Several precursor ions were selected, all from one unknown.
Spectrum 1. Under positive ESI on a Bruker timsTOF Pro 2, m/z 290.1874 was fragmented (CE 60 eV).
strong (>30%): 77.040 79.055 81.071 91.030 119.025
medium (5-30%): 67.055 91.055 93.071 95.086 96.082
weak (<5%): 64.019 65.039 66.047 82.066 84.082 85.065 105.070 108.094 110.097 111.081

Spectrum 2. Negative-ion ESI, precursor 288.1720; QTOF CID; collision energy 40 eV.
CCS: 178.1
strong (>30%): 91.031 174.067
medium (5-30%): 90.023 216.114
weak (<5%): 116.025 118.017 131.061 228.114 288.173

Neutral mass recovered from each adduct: 289.1801 from 290.1874 as [M+H]+; 289.1793 from 288.1720 as [M-H]-.
Q: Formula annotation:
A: C16H23N3O2
Q: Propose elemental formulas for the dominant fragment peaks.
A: from the [M-H]- precursor, 216.114 C12H14N3O-, 174.067 C9H8N3O-, 118.017 C6H2N2O-, 91.031 C5H3N2-, 90.023 C5H2N2-
Q: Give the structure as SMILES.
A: C(C)C1(CC)C(NC(=O)c2c[nH]c(C#N)c2)C(C)C1OC
